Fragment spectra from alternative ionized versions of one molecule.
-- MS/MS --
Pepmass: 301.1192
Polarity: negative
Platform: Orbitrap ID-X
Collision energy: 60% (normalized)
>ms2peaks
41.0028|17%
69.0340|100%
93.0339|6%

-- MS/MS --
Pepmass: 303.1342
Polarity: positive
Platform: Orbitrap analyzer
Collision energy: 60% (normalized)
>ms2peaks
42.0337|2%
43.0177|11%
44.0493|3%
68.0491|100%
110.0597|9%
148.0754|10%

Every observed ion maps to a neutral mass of 302.1265 from 301.1192 as [M-H]-, 302.1269 from 303.1342 as [M+H]+.
Q: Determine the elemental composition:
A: C16H18N2O4
Q: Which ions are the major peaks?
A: from the [M+H]+ precursor, 148.0754 C9H10NO+, 110.0597 C6H8NO+, 68.0491 C4H6N+, 43.0177 C2H3O+
Q: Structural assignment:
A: Cc1onc(C)c1CN1CCOc2ccccc2C1C(=O)O
